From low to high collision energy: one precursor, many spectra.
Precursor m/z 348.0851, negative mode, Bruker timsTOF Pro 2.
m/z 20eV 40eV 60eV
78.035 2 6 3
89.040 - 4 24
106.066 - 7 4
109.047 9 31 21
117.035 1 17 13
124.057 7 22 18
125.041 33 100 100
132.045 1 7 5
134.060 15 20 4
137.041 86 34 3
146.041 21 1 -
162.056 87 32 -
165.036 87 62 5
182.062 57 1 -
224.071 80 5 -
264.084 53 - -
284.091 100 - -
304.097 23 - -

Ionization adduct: [M-H]-
Which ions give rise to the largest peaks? 304.097 C14H14F4NO2-; 264.084 C14H12F2NO2-; 182.062 C9H9FNO2-; 162.056 C9H8NO2-; 146.041 C9H5FN-; 137.041 C8H6FO-; 134.060 C8H8NO-; 125.041 C7H6FO-
So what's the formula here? C15H15F4NO4
Structure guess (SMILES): Cc1ccc(F)c(OCC(=O)N2CCC(C(=O)O)(C(F)(F)F)C2)c1
